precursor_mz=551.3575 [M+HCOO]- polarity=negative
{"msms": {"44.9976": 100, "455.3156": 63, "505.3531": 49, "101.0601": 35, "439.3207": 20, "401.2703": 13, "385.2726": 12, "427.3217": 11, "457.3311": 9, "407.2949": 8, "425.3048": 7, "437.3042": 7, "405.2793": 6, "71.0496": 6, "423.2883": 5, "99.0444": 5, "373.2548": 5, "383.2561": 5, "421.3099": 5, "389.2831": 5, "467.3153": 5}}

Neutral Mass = 506.3607
Formula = C30H50O6
Precursor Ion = C31H51O8-
Fragments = 505.3531 C30H49O6-, 455.3156 C29H43O4-, 439.3207 C29H43O3-, 401.2703 C25H37O4-, 101.0601 C5H9O2-
Neutral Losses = CH2O2 (formic acid from the adduct) to 505.3531
Smiles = CC1(C)CC2C3=CCC4C5(C)CCC(O)C(C)(CO)C5CCC4(C)C3(C)CC(O)C2(CO)C(O)C1O
Reported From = Gymnema sylvestre, Camellia sasanqua, Camellia oleifera and others
Instrument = Orbitrap ID-X
Collision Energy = NCE 60%
